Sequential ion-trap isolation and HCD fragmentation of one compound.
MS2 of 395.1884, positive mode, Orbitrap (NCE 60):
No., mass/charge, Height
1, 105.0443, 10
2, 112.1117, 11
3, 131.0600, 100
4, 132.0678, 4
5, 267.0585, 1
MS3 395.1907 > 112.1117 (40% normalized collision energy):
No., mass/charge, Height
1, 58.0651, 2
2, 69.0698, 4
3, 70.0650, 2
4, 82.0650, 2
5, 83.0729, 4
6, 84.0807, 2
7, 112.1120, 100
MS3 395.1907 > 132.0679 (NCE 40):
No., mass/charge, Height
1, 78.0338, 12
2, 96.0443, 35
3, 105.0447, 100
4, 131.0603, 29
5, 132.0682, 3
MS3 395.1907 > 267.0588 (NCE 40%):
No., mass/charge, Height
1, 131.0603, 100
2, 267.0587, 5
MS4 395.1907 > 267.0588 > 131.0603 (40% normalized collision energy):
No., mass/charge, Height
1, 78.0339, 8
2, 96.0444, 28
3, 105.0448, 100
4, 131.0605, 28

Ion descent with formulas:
C22H27N4OS+ -(C15H13N3OS)-> C7H14N+
C22H27N4OS+ -(C14H19N2OS)-> C8H8N2+
C22H27N4OS+ -(C7H16N2)-> C15H11N2OS+ -(C7H4OS)-> C8H7N2+
Question: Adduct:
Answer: [M+H]+
Question: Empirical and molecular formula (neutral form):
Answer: C22H26N4OS
Question: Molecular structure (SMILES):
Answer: CN1CCC(CNC(=O)c2ccccc2SCc2cn3ccccc3n2)CC1
